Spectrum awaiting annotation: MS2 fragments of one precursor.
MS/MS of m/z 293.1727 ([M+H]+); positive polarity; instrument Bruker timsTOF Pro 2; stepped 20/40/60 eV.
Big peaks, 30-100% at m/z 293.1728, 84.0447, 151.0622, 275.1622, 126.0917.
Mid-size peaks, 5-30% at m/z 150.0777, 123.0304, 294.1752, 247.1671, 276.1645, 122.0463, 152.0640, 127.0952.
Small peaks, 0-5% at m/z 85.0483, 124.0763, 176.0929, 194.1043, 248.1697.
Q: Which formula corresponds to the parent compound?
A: C13H20N6O2
Q: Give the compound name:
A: N-[2-oxo-1-(propan-2-yl)pyrrolidin-3-yl]-4H,5H,6H,7H-[1,2,4]triazolo[1,5-a]pyrimidine-2-carboxamide
Q: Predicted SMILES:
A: CC(C)N1CCC(NC(=O)c2nc3n(n2)CCCN3)C1=O
